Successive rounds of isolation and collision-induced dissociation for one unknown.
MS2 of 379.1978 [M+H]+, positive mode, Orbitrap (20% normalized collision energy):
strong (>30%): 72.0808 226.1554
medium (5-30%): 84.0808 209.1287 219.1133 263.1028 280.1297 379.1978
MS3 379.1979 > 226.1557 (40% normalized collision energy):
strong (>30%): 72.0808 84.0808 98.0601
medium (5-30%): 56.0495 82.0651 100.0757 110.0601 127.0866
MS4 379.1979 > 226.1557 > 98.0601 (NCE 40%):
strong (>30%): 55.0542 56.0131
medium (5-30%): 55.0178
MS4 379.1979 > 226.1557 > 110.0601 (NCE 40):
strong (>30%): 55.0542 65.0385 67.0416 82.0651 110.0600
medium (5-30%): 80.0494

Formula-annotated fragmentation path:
C18H27N4O5+ -(C7H7NO3)-> C11H20N3O2+ -(C6H12N2O)-> C5H8NO+
C18H27N4O5+ -(C7H7NO3)-> C11H20N3O2+ -(C5H12N2O)-> C6H8NO+
Question: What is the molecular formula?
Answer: C18H26N4O5
Question: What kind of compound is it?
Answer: Carboxylic acids and derivatives / Amino acids, peptides, and analogues
Question: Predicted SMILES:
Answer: NC(CCCCNC(=O)OCc1ccc([N+](=O)[O-])cc1)C(=O)N1CCCC1
